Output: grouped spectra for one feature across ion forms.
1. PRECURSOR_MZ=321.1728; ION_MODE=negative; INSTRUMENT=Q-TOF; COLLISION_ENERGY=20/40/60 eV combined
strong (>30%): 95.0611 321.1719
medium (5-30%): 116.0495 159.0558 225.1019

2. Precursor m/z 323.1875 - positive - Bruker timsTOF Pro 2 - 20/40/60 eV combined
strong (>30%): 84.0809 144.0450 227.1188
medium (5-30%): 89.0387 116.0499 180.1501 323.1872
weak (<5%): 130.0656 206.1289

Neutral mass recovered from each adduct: 322.1801 from 321.1728 as [M-H]-; 322.1802 from 323.1875 as [M+H]+.
Suggest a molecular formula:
C19H22N4O
MS2 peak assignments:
from the [M+H]+ precursor, 227.1188 C14H15N2O+, 180.1501 C10H18N3+, 144.0450 C9H6NO+, 116.0499 C8H6N+, 84.0809 C5H10N+
Putative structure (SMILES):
Cc1cc(C)n(CC2CCCN2C(=O)c2cc3ccccc3[nH]2)n1
